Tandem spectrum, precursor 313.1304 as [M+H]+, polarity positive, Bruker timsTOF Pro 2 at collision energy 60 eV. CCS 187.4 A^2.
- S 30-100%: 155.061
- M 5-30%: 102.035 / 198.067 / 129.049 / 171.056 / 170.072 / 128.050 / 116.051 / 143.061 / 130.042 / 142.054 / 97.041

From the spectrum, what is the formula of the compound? C16H16N4O3. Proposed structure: COC(C)(C)c1nc(-c2ccc(Oc3ncccn3)cc2)no1.
